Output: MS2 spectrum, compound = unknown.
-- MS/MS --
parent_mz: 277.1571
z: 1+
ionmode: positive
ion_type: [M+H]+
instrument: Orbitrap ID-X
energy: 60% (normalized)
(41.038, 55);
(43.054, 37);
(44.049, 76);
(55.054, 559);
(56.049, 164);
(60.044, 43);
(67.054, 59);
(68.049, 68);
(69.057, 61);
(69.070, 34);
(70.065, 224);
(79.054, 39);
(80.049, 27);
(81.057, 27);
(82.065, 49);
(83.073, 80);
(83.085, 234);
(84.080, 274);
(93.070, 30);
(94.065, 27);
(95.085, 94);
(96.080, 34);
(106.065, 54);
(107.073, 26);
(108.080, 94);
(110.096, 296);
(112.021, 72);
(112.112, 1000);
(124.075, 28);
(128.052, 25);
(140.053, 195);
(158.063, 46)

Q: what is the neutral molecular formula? C12H24N2O3S
Give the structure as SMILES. CCC1CN(S(=O)(=O)C(C)C)CCC1NC(C)=O
